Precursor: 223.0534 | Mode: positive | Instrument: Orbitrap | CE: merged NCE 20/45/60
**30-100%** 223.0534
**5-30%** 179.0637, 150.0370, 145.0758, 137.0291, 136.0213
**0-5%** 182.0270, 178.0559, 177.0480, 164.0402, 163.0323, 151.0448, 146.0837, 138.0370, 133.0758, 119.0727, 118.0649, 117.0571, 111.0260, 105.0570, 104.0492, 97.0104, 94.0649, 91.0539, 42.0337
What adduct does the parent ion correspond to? [M+H]+. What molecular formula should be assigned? C10H10N2O2S. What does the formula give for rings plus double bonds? 7. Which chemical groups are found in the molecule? carboxylic acid, thiophene, pyrazole. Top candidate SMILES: Cc1cc(C(=O)O)sc1-c1cnn(C)c1.
